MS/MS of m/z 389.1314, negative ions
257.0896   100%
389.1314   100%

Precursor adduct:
[M-H]-
Possible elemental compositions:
C15H18N8O5 (-3.4 ppm), C10H21ClF6N6O (+4.4 ppm), C15H30Cl2FN2O2P (-4.9 ppm); 72 CHNOPSFCl formulas within 5 ppm
Anyone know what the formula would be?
C15H18N8O5
Name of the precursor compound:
Regadenoson
Putative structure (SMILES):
CNC(=O)c1cnn(-c2nc(N)c3ncn(C4OC(CO)C(O)C4O)c3n2)c1
Which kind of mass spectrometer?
Orbitrap ID-X
Collision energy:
NCE 20%
